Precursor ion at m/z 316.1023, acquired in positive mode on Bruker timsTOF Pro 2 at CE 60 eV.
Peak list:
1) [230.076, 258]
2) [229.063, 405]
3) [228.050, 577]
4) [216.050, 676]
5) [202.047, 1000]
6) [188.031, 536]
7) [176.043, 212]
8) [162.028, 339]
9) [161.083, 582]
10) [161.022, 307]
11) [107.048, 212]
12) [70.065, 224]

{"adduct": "[M+H]+", "formula": "C12H12F3N5O2", "smiles": "COC(=O)C1CCCN1c1cc(C(F)(F)F)nc2ncnn12"}
